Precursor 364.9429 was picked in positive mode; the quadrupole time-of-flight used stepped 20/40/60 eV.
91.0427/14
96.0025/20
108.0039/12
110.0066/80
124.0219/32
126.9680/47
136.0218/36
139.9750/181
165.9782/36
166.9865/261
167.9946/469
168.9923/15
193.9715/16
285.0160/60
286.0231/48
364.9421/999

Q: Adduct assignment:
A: [M+H]+
Q: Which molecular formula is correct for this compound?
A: C14H9BrN2OS2
Q: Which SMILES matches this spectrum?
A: O=C(Nc1ccccc1Br)c1cnc(-c2cccs2)s1
